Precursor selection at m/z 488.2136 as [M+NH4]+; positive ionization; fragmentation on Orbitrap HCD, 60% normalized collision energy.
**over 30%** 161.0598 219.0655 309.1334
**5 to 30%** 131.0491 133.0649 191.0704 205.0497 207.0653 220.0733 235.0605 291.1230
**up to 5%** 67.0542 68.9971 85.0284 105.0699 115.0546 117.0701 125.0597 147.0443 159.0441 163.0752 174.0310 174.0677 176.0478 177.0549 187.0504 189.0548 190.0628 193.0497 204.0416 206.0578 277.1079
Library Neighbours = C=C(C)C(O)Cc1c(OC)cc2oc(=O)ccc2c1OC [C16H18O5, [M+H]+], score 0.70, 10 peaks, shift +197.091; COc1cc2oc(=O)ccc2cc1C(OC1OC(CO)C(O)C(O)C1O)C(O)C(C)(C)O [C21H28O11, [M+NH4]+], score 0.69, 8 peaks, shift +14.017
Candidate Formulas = C13H24F2N10O7 (+0.1 ppm), C22H30O11 (+2.0 ppm), C30H28FO2P (-2.8 ppm); 142 CHNOPSFCl formulas within 5 ppm
Formula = C22H30O11
Precursor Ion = C22H34NO11+
Np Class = Shikimates and Phenylpropanoids / Coumarins / Simple coumarins
Smiles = COc1cc2oc(=O)ccc2c(OC)c1CC(O)C(C)(C)OC1OC(CO)C(O)C(O)C1O
Reported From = Toddalia asiatica
